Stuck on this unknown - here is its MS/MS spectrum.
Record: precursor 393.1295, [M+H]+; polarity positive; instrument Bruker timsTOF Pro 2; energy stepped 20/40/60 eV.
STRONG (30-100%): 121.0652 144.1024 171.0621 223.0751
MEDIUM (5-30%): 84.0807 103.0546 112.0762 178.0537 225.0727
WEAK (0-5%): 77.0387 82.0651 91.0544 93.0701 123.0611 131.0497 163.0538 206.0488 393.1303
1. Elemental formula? C16H22F2N2O5S
2. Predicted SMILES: COC(=O)C1CCN(S(=O)(=O)NC(C)c2ccc(OC(F)F)cc2)CC1
